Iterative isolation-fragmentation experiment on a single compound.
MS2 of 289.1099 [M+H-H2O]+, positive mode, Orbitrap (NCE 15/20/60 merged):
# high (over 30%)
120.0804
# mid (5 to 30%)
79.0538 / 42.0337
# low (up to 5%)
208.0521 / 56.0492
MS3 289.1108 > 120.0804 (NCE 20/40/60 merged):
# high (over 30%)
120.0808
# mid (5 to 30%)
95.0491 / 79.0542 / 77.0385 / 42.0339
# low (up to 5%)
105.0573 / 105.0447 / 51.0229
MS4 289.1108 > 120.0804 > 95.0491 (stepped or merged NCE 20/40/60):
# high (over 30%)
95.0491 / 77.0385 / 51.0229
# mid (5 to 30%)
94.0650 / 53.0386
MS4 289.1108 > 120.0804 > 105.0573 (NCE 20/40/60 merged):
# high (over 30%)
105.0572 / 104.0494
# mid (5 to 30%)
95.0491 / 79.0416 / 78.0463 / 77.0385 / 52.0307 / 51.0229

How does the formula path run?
C16H18ClN2O+ -(C8H8ClNO)-> C8H10N+ -(CH3)-> C7H7N+
Identify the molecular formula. C16H19ClN2O2. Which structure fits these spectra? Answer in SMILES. Cn1cccc1C(O)CCNC(=O)Cc1ccccc1Cl.
